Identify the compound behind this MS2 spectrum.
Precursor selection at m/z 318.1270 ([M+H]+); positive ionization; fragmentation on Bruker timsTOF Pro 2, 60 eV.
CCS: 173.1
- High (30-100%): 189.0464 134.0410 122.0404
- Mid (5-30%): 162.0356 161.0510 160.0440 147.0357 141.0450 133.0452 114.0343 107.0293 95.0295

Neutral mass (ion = [M+H]+): 318.1270 - 1.0073 = 317.1197 Da.
With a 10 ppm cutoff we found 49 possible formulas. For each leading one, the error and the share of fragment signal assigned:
C14H13F2N7 -1.0 ppm, 70%
C11H14F3N7O -4.6 ppm, 67%
C10H24ClN3O4S +6.7 ppm, 75%
C16H16FN3O3 +6.8 ppm, 100%
C9H24N3O5PS +7.2 ppm, 74%
m/z 95.0295 fits C6H4F+ from C16H16FN3O3 but has no sub-formula in C10H24ClN3O4S.
C16H16FN3O3 explains the most fragment signal, so it is taken as the formula (+6.8 ppm, 10 rings plus double bonds).
Fragment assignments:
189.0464 C10H6FN2O+, loss of C6H11NO2
161.0510 C9H6FN2+, loss of C7H11NO3
160.0440 C9H5FN2+, loss of C7H12NO3
141.0450 C9H5N2+, loss of C7H12FNO3
95.0295 C6H4F+, loss of C10H13N3O3
Observed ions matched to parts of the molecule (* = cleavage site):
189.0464 *C(=O)c1cnn(-c2ccccc2F)c1
161.0510 *c1cnn(-c2ccccc2F)c1
160.0440 *c1cnn(-c2ccccc2F)c1
141.0450 *c1cnn(-c2ccccc2*)c1
It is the C16H16FN3O3 compound drawn as O=C(O)CC1CCCN1C(=O)c1cnn(-c2ccccc2F)c1.
